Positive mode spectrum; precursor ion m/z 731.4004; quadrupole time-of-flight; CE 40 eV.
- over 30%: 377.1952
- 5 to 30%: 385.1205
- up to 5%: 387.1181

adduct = [2M+Na]+
formula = C20H26N4O2
